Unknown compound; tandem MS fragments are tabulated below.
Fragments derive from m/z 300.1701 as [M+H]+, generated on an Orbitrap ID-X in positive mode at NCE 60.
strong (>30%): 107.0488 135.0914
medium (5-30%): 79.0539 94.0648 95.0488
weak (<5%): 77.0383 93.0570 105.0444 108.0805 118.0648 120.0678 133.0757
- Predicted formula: C17H21N3O2
- Resolved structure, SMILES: n1(C)ncc2c1CC(C(=O)N(C)Cc1cccc(O)c1)CC2
